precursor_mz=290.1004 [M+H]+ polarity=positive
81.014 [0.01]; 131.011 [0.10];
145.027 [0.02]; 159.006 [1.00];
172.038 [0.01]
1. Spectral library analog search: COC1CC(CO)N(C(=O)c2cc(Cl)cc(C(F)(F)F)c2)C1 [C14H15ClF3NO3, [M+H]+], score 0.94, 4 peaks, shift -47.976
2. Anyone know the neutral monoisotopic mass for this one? 289.0926
3. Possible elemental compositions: C13H14F3NO3 (+1.9 ppm), C13H17F2NO2S (-5.8 ppm), C6H11F4N7O2 (+7.2 ppm), C6H17F2N7S2 (-8.2 ppm); 39 CHNOPSFCl formulas within 10 ppm
4. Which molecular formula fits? C13H14F3NO3
5. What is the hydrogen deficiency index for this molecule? 6
6. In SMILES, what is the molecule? COC1CC(CO)N(C(=O)c2ccc(F)c(F)c2F)C1
7. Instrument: Bruker timsTOF Pro 2
8. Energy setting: 40 eV
9. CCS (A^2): 157.8
